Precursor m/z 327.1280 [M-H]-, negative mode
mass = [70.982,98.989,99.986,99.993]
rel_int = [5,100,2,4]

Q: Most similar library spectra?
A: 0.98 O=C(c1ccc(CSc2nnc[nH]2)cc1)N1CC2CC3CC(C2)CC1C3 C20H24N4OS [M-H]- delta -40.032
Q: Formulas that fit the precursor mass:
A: C17H20N4OS (-1.5 ppm), C17H25FOS2 (+6.7 ppm), C14H21ClF4N2 (+7.1 ppm), C16H21FO6 (+9.3 ppm); 49 CHNOPSFCl formulas within 10 ppm
Q: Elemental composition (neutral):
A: C17H20N4OS
Q: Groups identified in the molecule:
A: amide; thioether; benzene ring; pyrrolidine
Q: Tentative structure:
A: O=C(c1ccc(CSc2nnc[nH]2)cc1)N1CCCC1C1CC1
Q: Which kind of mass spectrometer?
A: Bruker timsTOF Pro 2
Q: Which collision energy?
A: 40 eV
Q: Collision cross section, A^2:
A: 187.4
